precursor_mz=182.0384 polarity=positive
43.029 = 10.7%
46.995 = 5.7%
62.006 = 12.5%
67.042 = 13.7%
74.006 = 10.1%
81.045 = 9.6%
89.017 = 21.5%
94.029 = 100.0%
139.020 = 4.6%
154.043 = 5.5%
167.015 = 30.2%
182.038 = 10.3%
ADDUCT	[M+H]+
FORMULA	C7H7N3OS
PRECURSOR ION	C7H8N3OS+
NEUTRAL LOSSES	CH3 (a methyl radical) to 167.015; CO (carbon monoxide) to 154.043
SMILES	c1(SC)n[nH]c(-c2ccco2)n1
NAME	5-(furan-2-yl)-3-methylsulfanyl-1H-1,2,4-triazole
INSTRUMENT	Orbitrap ID-X
COLLISION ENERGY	NCE 45
